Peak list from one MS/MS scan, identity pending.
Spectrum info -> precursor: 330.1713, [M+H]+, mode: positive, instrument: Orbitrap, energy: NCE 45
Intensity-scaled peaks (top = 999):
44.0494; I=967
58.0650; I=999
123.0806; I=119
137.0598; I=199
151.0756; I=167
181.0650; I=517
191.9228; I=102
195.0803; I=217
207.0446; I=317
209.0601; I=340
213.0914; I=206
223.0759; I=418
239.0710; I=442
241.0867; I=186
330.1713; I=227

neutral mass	329.1627
precursor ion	C19H24NO4+
fragments	239.0710 C15H11O3+; 223.0759 C15H11O2+; 181.0650 C13H9O+; 58.0650 C3H8N+; 44.0494 C2H6N+
formula	C19H23NO4
rdbe	9
class	Alkaloids and derivatives / Morphinans
groups	ketone; phenol; methoxy; tertiary amine; benzene ring; piperidine
smiles	COC1=CC2C3Cc4ccc(OC)c(O)c4C2(CCN3C)CC1=O
name	Sinomenine
main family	Menispermaceae
